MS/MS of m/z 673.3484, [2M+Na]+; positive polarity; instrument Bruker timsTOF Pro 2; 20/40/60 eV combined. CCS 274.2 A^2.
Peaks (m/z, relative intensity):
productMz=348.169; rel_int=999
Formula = C19H23N3O2
